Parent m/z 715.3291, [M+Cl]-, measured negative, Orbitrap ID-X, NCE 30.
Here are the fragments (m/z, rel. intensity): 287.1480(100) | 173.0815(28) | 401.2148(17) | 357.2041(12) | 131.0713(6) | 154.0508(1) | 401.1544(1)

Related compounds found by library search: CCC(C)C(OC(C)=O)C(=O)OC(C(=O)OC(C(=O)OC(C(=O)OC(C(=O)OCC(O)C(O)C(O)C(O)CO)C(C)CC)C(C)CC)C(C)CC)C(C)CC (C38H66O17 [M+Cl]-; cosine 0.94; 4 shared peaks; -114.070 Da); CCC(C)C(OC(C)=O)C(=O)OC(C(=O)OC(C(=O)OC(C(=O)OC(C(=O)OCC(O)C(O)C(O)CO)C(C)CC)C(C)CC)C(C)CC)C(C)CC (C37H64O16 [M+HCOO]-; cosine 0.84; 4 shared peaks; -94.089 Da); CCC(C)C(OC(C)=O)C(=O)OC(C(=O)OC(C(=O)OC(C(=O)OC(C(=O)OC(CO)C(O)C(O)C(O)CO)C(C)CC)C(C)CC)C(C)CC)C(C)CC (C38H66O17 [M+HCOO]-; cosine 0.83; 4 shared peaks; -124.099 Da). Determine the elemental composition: C32H56O15. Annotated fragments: 287.1480 C14H23O6-; 173.0815 C8H13O4-; 131.0713 C6H11O3-. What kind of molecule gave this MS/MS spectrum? Depsipeptides. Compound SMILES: CCC(C)C(OC(C)=O)C(=O)OC(C(=O)OC(C(=O)OC(C(=O)OCC(O)C(O)C(O)C(O)CO)C(C)CC)C(C)CC)C(C)CC.
